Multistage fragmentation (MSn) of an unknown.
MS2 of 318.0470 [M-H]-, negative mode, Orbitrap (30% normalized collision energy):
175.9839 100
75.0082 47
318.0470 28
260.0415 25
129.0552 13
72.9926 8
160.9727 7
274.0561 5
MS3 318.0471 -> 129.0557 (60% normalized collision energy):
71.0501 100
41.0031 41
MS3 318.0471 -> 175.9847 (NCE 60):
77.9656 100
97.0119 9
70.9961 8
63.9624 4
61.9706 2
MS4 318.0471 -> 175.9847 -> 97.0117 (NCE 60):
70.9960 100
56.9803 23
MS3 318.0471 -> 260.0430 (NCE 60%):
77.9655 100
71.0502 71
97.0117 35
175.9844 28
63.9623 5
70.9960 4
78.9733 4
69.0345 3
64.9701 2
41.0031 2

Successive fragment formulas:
C12H16NO5S2- -(C6H7NO2S2)-> C6H9O3-
C12H16NO5S2- -(C7H10O3)-> C5H6NO2S2- -(HNO2S)-> C5H5S-
C12H16NO5S2- -(C2H2O2)-> C10H14NO3S2-
Top-ranked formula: C12H17NO5S2. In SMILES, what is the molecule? c1(C)ccsc1S(=O)(=O)N1CCC(OCC(=O)O)CC1.
